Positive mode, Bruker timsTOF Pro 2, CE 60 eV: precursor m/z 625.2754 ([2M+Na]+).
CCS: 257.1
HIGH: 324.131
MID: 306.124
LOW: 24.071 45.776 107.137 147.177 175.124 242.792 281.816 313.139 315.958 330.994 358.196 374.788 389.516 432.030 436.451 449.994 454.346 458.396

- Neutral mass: 301.1426
- Elemental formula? C16H19N3O3
- Ion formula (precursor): C32H38N6NaO6+
- 2D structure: O=C(NCc1ncc(-c2ccccc2)o1)C1(O)CCCNC1
